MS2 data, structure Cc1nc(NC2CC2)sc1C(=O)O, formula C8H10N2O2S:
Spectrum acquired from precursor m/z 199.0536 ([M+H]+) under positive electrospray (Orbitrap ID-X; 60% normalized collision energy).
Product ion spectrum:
Big peaks, > 30 %: 42.034	44.979	73.010	87.013	112.009	113.029	114.024	139.032
